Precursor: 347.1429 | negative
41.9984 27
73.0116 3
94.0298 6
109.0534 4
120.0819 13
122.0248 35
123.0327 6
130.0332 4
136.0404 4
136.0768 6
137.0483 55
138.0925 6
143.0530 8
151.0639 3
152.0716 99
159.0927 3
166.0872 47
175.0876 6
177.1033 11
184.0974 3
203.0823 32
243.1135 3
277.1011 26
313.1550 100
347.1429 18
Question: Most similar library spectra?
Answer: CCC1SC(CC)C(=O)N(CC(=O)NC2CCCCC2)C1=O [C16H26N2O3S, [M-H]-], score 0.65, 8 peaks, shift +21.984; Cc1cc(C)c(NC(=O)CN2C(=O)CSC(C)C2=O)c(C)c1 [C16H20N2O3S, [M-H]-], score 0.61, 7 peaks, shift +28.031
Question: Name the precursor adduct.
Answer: [M-H]-
Question: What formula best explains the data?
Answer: C18H24N2O3S
Question: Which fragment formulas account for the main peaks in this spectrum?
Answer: 313.1550 C18H21N2O3-; 166.0872 C9H12NO2-; 152.0716 C8H10NO2-; 137.0483 C7H7NO2-; 122.0248 C6H4NO2-
Question: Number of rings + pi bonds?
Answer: 8
Question: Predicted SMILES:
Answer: CCC1SC(CC)C(=O)N(CC(=O)Nc2cccc(C)c2C)C1=O
Question: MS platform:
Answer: Orbitrap ID-X, MSn scans merged into one pseudo-MS2
Question: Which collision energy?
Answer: NCE 20/30/40/60 merged
